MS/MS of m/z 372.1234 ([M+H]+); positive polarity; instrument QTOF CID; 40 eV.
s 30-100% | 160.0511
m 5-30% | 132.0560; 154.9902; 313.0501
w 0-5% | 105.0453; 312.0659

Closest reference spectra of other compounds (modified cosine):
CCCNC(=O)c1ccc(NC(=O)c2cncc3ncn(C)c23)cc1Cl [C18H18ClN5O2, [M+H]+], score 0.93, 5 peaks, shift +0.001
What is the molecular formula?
C18H18ClN5O2
What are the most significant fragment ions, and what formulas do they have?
313.0501 C15H10ClN4O2+, 160.0511 C8H6N3O+, 132.0560 C7H6N3+
Unsaturation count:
12
Best-matching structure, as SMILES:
CCCNC(=O)c1ccc(NC(=O)c2cnc3cnn(C)c3c2)cc1Cl
